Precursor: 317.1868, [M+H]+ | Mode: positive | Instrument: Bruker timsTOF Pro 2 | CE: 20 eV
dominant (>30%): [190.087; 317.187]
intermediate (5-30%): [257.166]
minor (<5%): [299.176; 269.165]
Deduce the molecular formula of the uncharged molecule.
C18H24N2O3
Fragment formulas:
299.176 C18H23N2O2+; 257.166 C16H21N2O+; 190.087 C11H12NO2+
Predicted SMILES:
CC1CCN(C(=O)CN2CC(CC(=O)O)c3ccccc32)CC1
